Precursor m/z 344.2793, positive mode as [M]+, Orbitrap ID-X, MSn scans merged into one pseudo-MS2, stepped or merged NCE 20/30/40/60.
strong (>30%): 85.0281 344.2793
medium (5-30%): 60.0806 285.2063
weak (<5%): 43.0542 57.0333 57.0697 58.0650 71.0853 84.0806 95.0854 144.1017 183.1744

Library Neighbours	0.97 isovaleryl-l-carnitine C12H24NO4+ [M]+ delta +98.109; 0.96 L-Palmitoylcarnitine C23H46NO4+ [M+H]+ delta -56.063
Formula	C19H38NO4+
Fragments	285.2063 C16H29O4+, 85.0281 C4H5O2+, 60.0806 C3H10N+
Diagnostic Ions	85.0281 = acylcarnitine marker; 60.0806 = protonated trimethylamine; 57.0697 = butyl cation
Class	Fatty acid esters
Np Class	Fatty acids / Fatty esters / Fatty acyl carnitines
Smiles	CCCCCCCCCCCC(=O)OC(CC(=O)O)C[N+](C)(C)C
Name	Lauroylcarnitine
